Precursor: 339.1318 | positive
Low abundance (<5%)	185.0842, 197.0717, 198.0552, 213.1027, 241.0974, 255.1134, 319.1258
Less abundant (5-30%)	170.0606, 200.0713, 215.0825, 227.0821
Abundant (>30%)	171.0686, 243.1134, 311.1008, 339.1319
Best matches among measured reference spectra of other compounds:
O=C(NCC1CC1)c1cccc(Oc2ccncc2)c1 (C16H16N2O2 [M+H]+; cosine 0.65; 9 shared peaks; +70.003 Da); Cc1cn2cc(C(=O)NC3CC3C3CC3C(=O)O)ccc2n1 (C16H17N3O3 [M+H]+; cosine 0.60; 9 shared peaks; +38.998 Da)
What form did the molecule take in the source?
[M+H]+
Candidate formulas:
C9H19ClF4N6O (+0.1 ppm), C17H17F3N2O2 (+0.9 ppm), C12H15FN8O3 (-1.7 ppm), C11H19FN4O7 (+2.2 ppm), C16H25Cl2FO2 (+8.8 ppm); 71 CHNOPSFCl formulas within 10 ppm
Give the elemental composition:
C17H17F3N2O2
Top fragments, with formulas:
311.1008 C15H14F3N2O2+, 243.1134 C14H15N2O2+, 227.0821 C13H11N2O2+
Structure, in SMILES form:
CCN(CCC(F)(F)F)C(=O)c1cccc(Oc2ccncc2)c1
Instrument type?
Bruker timsTOF Pro 2
Which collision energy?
40 eV
Collision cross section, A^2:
180.1
